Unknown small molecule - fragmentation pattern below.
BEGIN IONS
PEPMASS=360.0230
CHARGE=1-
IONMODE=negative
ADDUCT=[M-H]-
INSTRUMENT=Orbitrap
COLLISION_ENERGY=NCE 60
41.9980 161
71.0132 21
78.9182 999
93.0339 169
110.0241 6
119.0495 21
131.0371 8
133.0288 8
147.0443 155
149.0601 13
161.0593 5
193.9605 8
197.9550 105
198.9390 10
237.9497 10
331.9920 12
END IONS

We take [M-H]-, so the intact neutral weighs 360.0230 + 1.0073 = 361.0303 Da.
Allowing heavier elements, C17H16BrNO3 fits at -3.0 ppm (RDBE 10).
Explained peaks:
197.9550 C7H5BrNO-, loss of C10H10O2
147.0443 C9H7O2-, loss of C8H8BrNO
93.0339 C6H5O-, loss of C11H10BrNO2
78.9182 Br-, loss of C17H15NO3; bromide
41.9980 CNO-, loss of C16H15BrO2; cyanate
Fragments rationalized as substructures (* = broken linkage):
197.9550 *NC(=O)c1cccc(Br)c1
147.0443 *C1(O)CCOc2ccccc21
93.0339 *Oc1ccccc1*
In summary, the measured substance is O=C(NCC1(O)CCOc2ccccc21)c1cccc(Br)c1, of composition C17H16BrNO3.
